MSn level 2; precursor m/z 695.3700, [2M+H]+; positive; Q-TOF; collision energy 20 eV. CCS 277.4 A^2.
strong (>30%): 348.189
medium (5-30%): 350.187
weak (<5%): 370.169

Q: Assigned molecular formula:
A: C19H23F2N3O
